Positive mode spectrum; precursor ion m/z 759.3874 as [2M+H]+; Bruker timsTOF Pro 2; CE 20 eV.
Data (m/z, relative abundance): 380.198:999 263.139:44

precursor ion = C44H51N6O6+
formula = C22H25N3O3
smiles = COc1ccc(C(CNC(=O)C2CC(O)CN2)c2c[nH]c3ccccc23)cc1
